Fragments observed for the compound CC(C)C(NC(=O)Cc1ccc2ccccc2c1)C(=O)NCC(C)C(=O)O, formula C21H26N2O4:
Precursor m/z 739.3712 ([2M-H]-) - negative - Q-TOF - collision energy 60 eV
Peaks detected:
102.056[70] <C4H8NO2->
115.088[99] <C5H11N2O->
141.069[292] <C6H9N2O2->
201.125[1000] <C9H17N2O3->
266.117[38] <C17H16NO2->
283.145[97] <C17H19N2O2->
369.183[243] <C21H25N2O4->
CCS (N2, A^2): 269.6
